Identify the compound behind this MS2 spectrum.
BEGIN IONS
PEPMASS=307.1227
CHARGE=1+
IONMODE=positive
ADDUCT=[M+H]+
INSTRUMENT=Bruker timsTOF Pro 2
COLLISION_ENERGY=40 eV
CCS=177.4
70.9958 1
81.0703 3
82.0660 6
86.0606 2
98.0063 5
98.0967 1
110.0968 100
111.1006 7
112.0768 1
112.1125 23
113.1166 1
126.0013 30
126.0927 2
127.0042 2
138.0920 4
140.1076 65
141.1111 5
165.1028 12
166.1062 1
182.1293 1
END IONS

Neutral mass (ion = [M+H]+): 307.1227 - 1.0073 = 306.1154 Da.
Accurate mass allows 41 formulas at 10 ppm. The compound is C14H18N4O2S (+1.2 ppm, 8 rings plus double bonds).
Identify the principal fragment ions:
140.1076 C8H14NO+, loss of C6H5N3OS
138.0920 C8H12NO+, loss of C6H7N3OS
112.1125 C7H14N+, loss of C7H5N3O2S
110.0968 C7H12N+, loss of C7H7N3O2S
98.0063 C4H4NS+, loss of C10H15N3O2
82.0660 C5H8N+, loss of C9H11N3O2S
Confirmed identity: 5-(4-methyl-1,3-thiazol-5-yl)-3-{octahydropyrido[2,1-c][1,4]oxazin-3-yl}-1,2,4-oxadiazole, C14H18N4O2S, C12CCCCN1CC(c1noc(-c3scnc3C)n1)OC2
